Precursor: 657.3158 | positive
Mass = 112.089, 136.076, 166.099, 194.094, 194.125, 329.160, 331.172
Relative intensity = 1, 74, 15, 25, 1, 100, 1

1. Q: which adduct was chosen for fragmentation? [2M+H]+
2. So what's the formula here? C17H20N4O3
3. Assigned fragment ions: 329.160 C17H21N4O3+, 194.094 C9H12N3O2+, 166.099 C8H12N3O+, 136.076 C8H10NO+
4. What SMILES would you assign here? COc1ccc(N2CC(C(=O)Nc3c(C)n[nH]c3C)CC2=O)cc1
5. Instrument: Bruker timsTOF Pro 2
6. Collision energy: 20/40/60 eV combined
7. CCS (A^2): 255.1
